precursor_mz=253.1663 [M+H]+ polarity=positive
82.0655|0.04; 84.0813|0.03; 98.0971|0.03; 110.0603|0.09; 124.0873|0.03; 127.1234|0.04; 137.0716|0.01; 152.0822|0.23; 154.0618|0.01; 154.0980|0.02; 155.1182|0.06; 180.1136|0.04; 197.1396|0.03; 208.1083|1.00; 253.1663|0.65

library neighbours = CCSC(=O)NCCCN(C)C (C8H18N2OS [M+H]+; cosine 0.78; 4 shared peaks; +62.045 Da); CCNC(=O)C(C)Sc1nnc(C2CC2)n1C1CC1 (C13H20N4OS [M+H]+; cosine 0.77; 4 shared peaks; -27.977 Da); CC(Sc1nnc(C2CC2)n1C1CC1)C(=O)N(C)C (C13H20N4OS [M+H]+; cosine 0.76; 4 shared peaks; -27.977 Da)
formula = C12H20N4O2
diagnostic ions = 84.0813 = tetrahydropyridinium (piperidine type)
smiles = o1nc(C(=O)N2CCCC(N(C)C)C2)nc1CC
instrument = Bruker timsTOF Pro 2
collision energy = 20 eV
ccs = 159.9
